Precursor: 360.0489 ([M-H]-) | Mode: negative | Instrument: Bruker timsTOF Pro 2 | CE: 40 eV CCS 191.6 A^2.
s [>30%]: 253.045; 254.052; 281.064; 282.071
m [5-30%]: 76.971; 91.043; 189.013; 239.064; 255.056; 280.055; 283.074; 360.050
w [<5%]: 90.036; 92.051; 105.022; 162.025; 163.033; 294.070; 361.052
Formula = C16H15N3O3S2
Name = 3-methanesulfonamido-N-(2-methyl-1,3-benzothiazol-6-yl)benzamide
Smiles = Cc1nc2ccc(NC(=O)c3cccc(NS(C)(=O)=O)c3)cc2s1
